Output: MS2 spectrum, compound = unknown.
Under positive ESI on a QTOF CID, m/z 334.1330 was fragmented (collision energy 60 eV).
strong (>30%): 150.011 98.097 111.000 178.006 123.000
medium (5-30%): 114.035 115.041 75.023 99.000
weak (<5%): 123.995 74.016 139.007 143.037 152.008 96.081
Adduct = [M+H]+
Precursor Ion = C17H21ClN3O2+
Fragments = 178.006 C9H5ClNO+, 150.011 C8H5ClN+, 115.041 C8H5N+, 114.035 C8H4N+, 111.000 C6H4Cl+, 98.097 C6H12N+, 75.023 C6H3+, 74.016 C6H2+
Formula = C17H20ClN3O2
Rdbe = 9
Smiles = CNCC1CCN(C(=O)c2conc2-c2ccc(Cl)cc2)CC1
Name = ({1-[3-(4-chlorophenyl)-1,2-oxazole-4-carbonyl]piperidin-4-yl}methyl)(methyl)amine
